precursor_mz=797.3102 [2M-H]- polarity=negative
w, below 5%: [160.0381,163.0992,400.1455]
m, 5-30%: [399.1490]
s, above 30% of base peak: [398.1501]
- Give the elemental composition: C19H22ClN7O
- Tentative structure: Cc1cc(C)n(-c2ccc(Cl)c(C(=O)N3CCCC(c4n[nH]c(C)n4)C3)n2)n1
- Which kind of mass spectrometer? Bruker timsTOF Pro 2
- Energy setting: 60 eV
- Collision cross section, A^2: 267.5
